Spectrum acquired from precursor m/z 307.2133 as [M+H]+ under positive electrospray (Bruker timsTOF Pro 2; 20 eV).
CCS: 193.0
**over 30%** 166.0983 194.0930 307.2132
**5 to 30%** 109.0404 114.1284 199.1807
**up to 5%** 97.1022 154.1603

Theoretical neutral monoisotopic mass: 306.2056
Assign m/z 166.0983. C8H12N3O+
Proposed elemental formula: C16H26N4O2
Rings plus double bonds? 6
Structural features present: amide, pyrazole
Annotation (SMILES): O=C(NCC1CCCCC1)C(C)(C)NC(=O)c1cn[nH]c1C
Molecule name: N-(cyclohexylmethyl)-2-methyl-2-[(5-methyl-1H-pyrazol-4-yl)formamido]propanamide
